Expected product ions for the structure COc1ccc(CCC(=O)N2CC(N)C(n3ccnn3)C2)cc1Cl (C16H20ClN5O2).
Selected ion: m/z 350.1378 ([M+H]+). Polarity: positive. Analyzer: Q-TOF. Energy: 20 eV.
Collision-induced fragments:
peak(68.0501, 16) = C4H6N+; peak(85.0764, 42) = C4H9N2+; peak(97.0764, 21) = C5H9N2+; peak(109.0769, 15) = C6H9N2+; peak(126.1032, 100); peak(154.1094, 6) = C6H12N5+; peak(155.0265, 18) = C8H8ClO+; peak(281.1050, 24) = C14H18ClN2O2+; peak(322.1323, 27); peak(350.1383, 87) = C16H21ClN5O2+
CCS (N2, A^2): 171.2
